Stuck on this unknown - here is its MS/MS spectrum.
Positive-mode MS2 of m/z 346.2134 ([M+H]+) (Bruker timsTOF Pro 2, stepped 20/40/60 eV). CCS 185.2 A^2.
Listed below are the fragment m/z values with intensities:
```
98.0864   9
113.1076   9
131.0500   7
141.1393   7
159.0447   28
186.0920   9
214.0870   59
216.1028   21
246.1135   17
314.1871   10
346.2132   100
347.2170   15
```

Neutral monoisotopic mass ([M+H]+): 346.2134 - 1.0073 = 345.2061 Da
Within 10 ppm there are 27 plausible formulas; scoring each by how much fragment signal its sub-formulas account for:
C12H27N9OS +0.6 ppm, 79%
C10H29FN7O3P +2.2 ppm, 88%
C19H27N3O3 +2.6 ppm, 88%
C9H25F2N9O3 +3.7 ppm, 84%
Coverage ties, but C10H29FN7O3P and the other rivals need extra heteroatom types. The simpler C19H27N3O3 is right (+2.6 ppm; RDBE 8).
Reading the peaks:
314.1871 C18H24N3O2+, loss of methanol (CH4O)
246.1135 C14H16NO3+, loss of C5H12N2
216.1028 C13H14NO2+, loss of C6H14N2O
214.0870 C13H12NO2+, loss of C6H16N2O
186.0920 C12H12NO+, loss of C7H16N2O2
159.0447 C10H7O2+, loss of C9H21N3O
113.1076 C6H13N2+, loss of C13H15NO3
These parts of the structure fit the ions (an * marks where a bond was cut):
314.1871 *Cc1c(C(=O)NC(C)CN2CCN(C)CC2)oc2ccccc12
246.1135 *CC(C)NC(=O)c1oc2ccccc2c1COC
216.1028 *Cc1c(C(=O)NC(C)C*)oc2ccccc12
214.0870 *Cc1c(C(=O)NC(C)C*)oc2ccccc12
Conclusion: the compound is COCc1c(C(=O)NC(C)CN2CCN(C)CC2)oc2ccccc12, formula C19H27N3O3.
